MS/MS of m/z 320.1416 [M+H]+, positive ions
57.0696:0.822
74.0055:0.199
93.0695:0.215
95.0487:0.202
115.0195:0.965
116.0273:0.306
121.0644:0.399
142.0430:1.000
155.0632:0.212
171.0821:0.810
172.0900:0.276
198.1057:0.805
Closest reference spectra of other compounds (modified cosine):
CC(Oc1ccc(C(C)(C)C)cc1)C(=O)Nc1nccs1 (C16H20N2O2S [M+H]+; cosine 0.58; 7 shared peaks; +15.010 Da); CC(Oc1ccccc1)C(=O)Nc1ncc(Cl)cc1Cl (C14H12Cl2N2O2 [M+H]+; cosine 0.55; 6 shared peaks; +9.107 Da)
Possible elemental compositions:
C11H21F4N3OS (+0.6 ppm), C14H23FNO4P (-1.7 ppm), C8H20ClF2N7O2 (+2.6 ppm), C16H21N3O2S (-3.5 ppm), C14H15F2N7 (-4.3 ppm); 20 CHNOPSFCl formulas within 5 ppm
Anyone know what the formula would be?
C16H21N3O2S
What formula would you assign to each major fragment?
198.1057 C9H16N3S+; 171.0821 C7H13N3S+; 142.0430 C5H8N3S+; 115.0195 C3H5N3S+; 57.0696 C4H9+
Do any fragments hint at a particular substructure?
57.0696 = butyl cation
Molecular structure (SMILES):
CC(Oc1ccccc1)C(=O)Nc1nnc(CC(C)(C)C)s1
Which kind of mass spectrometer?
Orbitrap ID-X
Energy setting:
60% (normalized)
